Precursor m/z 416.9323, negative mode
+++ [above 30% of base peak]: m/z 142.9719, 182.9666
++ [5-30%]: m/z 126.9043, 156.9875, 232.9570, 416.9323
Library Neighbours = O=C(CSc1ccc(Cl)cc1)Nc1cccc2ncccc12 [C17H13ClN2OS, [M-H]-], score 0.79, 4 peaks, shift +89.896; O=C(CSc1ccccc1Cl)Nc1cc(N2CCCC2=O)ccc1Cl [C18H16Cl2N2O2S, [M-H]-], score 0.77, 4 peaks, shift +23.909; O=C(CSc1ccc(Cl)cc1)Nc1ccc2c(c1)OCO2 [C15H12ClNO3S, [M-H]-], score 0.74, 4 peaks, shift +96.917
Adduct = [M-H]-
Formula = C14H12ClIN2OS
Precursor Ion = C14H11ClIN2OS-
Fragments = 232.9570 C6H6IN2-, 142.9719 C6H4ClS-, 126.9043 I-
Diagnostic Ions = 126.9043 = iodide
Groups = amide, thioether, benzene ring, pyridine, aryl chloride
Name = 2-[(4-chlorophenyl)sulfanyl]-N-(5-iodo-3-methyl-2-pyridinyl)acetamide
Smiles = Cc1cc(I)cnc1NC(=O)CSc1ccc(Cl)cc1
Instrument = Orbitrap ID-X
Collision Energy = NCE 20
